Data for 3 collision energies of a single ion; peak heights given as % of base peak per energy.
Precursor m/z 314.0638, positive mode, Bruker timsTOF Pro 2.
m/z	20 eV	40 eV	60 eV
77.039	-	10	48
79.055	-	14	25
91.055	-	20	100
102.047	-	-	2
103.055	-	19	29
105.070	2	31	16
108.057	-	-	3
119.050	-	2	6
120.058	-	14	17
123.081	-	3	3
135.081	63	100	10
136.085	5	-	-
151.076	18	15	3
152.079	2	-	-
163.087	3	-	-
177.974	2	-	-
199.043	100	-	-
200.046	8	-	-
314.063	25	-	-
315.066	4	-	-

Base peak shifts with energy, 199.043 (C9H11O3S+) first, then 91.055 (C7H7+) at the top of the ramp.
Q: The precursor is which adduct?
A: [M+H]+
Q: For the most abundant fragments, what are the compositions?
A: 199.043 C9H11O3S+, 135.081 C9H11O+, 105.070 C8H9+, 103.055 C8H7+, 91.055 C7H7+, 77.039 C6H5+
Q: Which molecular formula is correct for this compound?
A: C12H15N3O3S2
Q: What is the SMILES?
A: COc1cc(C)c(S(=O)(=O)Nc2nnc(C)s2)cc1C
